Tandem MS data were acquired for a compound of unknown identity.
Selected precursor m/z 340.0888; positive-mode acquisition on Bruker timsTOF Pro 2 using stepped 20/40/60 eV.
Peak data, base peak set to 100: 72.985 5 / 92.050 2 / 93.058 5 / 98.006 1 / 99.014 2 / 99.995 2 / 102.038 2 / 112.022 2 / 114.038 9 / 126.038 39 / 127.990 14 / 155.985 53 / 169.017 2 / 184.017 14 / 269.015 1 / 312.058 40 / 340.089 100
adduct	[M+H]+
formula	C15H18ClN3O2S
name	5-chloro-6-ethoxy-N-[(2-ethyl-1,3-thiazol-5-yl)methyl]-N-methylpyridine-3-carboxamide
smiles	CCOc1ncc(C(=O)N(C)Cc2cnc(CC)s2)cc1Cl
